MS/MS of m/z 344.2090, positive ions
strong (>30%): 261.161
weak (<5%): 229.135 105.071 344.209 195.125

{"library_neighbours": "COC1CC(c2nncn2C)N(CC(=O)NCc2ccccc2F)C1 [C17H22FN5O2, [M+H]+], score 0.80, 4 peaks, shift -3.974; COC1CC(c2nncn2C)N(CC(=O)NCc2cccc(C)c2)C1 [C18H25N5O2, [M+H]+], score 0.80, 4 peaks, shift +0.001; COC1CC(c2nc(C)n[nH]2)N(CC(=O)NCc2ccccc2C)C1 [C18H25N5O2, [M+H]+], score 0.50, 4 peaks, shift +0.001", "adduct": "[M+H]+", "formula": "C18H25N5O2", "precursor_ion": "C18H26N5O2+", "groups": "amide, methoxy, tertiary amine, benzene ring, pyrrolidine", "smiles": "c1nnc(C2CC(OC)CN2CC(=O)NCc2ccccc2C)n1C", "name": "2-[(2S,4R)-4-methoxy-2-(4-methyl-4H-1,2,4-triazol-3-yl)pyrrolidin-1-yl]-N-[(2-methylphenyl)methyl]acetamide", "instrument": "Bruker timsTOF Pro 2", "collision_energy": "20 eV", "ccs": "188.6"}
